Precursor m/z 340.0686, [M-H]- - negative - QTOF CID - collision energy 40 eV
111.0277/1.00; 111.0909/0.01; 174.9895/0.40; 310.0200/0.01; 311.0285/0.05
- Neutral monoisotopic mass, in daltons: 341.0756
- Assigned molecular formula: C15H19NO4S2
- Annotate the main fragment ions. 311.0285 C13H13NO4S2-; 174.9895 C6H7O2S2-; 111.0277 C6H7S-
- Present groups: alcohol; aniline nitrogen; sulfonamide; benzene ring; thiophene
- Propose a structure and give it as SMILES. CCOc1ccc(NS(=O)(=O)c2ccc(CC)s2)cc1CO
